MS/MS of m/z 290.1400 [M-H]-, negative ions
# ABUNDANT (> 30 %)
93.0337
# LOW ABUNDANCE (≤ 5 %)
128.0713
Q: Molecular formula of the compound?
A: C16H21NO4
Q: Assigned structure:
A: CC1(C(=O)O)CCN(C(=O)CCCOc2ccccc2)C1
Q: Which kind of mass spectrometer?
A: Bruker timsTOF Pro 2
Q: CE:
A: 60 eV
Q: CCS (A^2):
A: 171.5
